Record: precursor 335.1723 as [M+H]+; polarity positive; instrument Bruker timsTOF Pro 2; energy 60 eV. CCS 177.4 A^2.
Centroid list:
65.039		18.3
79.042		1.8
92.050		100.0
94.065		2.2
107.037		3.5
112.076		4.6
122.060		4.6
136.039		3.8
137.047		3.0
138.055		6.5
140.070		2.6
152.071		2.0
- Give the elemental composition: C16H22N4O4
- Assign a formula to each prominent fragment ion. 138.055 C7H8NO2+; 136.039 C7H6NO2+; 122.060 C7H8NO+; 112.076 C6H10NO+; 92.050 C6H6N+; 65.039 C5H5+
- Present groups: methoxy, tertiary amine, pyridine, morpholine
- 2D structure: O1C(C)CN(Cc2nccc(OC)c2OC)CC1c1nc(C)no1
